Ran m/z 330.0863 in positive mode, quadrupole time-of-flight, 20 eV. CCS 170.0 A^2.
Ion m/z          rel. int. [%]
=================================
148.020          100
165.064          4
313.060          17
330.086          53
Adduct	[M+H]+
Formula	C14H11F4N3O2
Fragments	313.060 C14H9F4N2O2+; 165.064 C6H8F3N2+
Smiles	N#Cc1cc(C(=O)N2CC(C(N)=O)C(C(F)(F)F)C2)ccc1F
